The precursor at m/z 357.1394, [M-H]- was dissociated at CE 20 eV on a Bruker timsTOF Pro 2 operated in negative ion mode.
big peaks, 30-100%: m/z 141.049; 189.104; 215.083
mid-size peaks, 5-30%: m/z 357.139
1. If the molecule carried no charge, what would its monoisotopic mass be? 358.1463
2. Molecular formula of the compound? C18H22N4O2S
3. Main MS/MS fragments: 215.083 C12H11N2O2-, 189.104 C11H13N2O-, 141.049 C6H9N2S-
4. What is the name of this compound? 1-[1-hydroxy-3-(1H-indol-3-yl)propan-2-yl]-3-(5-propyl-1,3-thiazol-2-yl)urea
5. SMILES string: CCCc1cnc(NC(=O)NC(CO)Cc2c[nH]c3ccccc23)s1
